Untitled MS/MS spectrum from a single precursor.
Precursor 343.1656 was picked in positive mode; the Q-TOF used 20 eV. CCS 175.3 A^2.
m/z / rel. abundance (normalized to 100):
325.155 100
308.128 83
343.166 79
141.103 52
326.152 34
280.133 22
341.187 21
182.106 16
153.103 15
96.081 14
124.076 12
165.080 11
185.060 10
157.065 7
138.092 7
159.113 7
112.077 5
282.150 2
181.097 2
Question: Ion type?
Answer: [M+H]+
Question: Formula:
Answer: C19H22N2O4
Question: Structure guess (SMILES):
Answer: C1CCC(O)(CC(N)=O)CN1C(=O)COc1cccc2ccccc12
